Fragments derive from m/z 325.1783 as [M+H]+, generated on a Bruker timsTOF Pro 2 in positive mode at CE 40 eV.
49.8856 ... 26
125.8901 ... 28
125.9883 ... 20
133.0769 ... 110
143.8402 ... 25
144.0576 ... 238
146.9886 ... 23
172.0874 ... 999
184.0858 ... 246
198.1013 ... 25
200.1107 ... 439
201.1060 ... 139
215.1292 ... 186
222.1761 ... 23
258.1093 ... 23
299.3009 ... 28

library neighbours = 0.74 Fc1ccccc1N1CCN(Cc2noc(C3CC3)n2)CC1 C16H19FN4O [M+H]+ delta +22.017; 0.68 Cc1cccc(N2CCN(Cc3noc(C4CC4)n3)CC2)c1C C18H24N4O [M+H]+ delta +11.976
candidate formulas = C16H33ClS2 (-0.6 ppm), C15H25N4O2P (-1.5 ppm), C14H29O6P (+2.6 ppm), C17H20N6O (+3.6 ppm), C19H29ClS (+9.8 ppm); 33 CHNOPSFCl formulas within 10 ppm
formula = C17H20N6O
smiles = Cc1ccc(C#N)c(N2CCN(C)C(c3nc(C4CC4)no3)C2)n1
